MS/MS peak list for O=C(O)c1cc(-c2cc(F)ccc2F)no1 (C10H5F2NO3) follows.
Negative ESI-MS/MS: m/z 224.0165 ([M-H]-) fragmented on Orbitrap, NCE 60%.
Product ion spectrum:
strong (>30%): 41.0029
medium (5-30%): 41.9981 65.9981 [C3NO-] 98.0032 118.0094
weak (<5%): 180.0267 [C9H4F2NO-]
